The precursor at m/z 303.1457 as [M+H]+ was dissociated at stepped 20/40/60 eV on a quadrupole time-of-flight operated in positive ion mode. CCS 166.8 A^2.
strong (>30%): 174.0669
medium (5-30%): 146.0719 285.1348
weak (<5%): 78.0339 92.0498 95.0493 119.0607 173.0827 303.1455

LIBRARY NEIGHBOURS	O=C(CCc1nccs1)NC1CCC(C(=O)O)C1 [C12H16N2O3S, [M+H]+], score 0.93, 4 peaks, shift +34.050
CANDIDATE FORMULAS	C15H18N4O3 (+1.8 ppm), C11H23FO8 (+2.4 ppm), C8H23FN6OS2 (+8.4 ppm); 33 CHNOPSFCl formulas within 10 ppm
FORMULA	C15H18N4O3
SMILES	c1nn2c(C)cc(C)nc2c1C(=O)NC1CCCC1C(=O)O
